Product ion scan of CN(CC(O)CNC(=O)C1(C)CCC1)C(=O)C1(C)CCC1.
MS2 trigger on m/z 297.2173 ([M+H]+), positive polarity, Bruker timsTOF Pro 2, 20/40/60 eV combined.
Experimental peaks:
  Ion m/z Abundance Annotation
=============================
  183.150      1.00 C10H19N2O+
  297.218      0.62 C16H29N2O3+
   70.065      0.58    C4H8N+
  279.208      0.23 C16H27N2O2+
   69.070      0.16     C5H9+
   97.066      0.10    C6H9O+
  266.173      0.09
  114.092      0.07  C6H12NO+
CCS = 177.7
